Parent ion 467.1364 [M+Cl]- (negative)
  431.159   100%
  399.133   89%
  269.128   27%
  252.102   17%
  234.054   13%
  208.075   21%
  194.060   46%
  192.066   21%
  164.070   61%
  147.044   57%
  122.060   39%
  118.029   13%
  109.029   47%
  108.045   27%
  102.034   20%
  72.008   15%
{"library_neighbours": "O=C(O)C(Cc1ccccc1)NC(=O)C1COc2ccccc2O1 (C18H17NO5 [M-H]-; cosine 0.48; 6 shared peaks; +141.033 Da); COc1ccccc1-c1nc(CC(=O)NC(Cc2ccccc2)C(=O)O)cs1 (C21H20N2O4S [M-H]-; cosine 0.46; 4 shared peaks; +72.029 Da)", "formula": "C25H24N2O5", "precursor_ion": "C25H24ClN2O5-", "name": "EiM08-08788", "smiles": "COc1cccc(NC(=O)C(Cc2ccccc2)NC(=O)C2COc3ccccc3O2)c1", "instrument": "Orbitrap ID-X", "collision_energy": "merged NCE 15/20/60"}
